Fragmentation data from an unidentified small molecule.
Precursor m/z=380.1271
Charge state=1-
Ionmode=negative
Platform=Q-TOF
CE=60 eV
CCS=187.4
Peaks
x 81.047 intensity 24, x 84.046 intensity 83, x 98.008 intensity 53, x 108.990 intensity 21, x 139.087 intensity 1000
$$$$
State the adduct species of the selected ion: [M+HCOO]-
Which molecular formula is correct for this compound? C14H20F3N3OS
SMILES: FC(F)(F)CC(=O)NC1CCN(Cc2cnc(C)s2)CC1C
